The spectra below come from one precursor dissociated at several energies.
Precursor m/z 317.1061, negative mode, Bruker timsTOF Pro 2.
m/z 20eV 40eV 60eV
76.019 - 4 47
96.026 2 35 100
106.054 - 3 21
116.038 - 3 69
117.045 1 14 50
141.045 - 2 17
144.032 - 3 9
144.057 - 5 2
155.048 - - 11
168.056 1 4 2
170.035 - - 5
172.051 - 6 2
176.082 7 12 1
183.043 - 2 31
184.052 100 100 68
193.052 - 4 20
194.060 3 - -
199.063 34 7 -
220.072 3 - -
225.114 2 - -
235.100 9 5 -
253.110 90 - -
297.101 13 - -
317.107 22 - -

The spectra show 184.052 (C10H6N3O-) as the strongest signal at low energy, with 96.026 (C5H3FN-) taking its place at high energy.
- How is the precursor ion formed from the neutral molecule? [M-H]-
- What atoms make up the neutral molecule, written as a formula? C15H15FN4O3
- Structure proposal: c1(C(=O)O)cn[nH]c1C1CCCCN1C(=O)c1ccncc1F
